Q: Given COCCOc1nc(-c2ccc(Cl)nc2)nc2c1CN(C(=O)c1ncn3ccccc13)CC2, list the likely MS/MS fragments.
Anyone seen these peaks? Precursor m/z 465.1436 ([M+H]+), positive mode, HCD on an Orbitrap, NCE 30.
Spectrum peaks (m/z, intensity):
246.0436	4
163.0503	100
162.0664	2
145.0396	93
